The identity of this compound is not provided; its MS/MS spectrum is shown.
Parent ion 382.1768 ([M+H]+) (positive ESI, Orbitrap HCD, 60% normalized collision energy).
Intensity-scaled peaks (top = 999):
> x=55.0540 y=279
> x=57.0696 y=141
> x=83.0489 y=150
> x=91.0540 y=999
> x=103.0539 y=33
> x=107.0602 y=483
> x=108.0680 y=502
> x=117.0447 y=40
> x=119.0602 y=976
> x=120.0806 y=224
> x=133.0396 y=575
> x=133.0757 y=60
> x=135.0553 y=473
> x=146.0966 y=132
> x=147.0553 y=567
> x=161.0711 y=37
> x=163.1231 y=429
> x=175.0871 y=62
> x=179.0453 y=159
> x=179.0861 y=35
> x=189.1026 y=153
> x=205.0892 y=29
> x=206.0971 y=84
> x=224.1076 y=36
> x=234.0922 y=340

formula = C21H23N3O4
groups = carboxylic acid, lactam, urea, benzene ring
smiles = CC(C)C1C(=O)Nc2ccccc2N1C(=O)NC(Cc1ccccc1)C(=O)O
